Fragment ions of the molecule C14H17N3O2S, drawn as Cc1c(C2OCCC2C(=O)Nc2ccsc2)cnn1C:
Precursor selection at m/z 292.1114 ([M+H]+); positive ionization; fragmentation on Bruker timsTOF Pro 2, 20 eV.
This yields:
69.0340 2 C4H5O+
97.0768 20 C5H9N2+
100.0221 3 C4H6NS+
123.0560 2 C6H7N2O+
126.0017 13 C5H4NOS+
149.1081 10 C9H13N2+
167.1187 36 C9H15N2O+
178.0328 30 C9H8NOS+
180.0300 2
193.0978 6 C10H13N2O2+
196.0431 14 C9H10NO2S+
206.0748 6 C10H12N3S+
292.1117 100 C14H18N3O2S+
CCS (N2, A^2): 172.3
